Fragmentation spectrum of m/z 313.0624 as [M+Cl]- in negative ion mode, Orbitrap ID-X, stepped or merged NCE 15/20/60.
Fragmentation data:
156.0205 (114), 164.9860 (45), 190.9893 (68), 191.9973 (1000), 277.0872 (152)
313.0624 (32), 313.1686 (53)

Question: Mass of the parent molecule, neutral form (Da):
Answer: 278.0934
Question: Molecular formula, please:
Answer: C13H15ClN4O
Question: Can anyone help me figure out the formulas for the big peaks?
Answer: 277.0872 C13H14ClN4O-, 191.9973 C8H3ClN3O-, 156.0205 C8H2N3O-
Question: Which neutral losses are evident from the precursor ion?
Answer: ClH (hydrogen chloride) to 277.0872
Question: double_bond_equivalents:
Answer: 8
Question: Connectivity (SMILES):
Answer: CN(CC1CC1)C(=O)Nc1ccc(Cl)c2cn[nH]c12
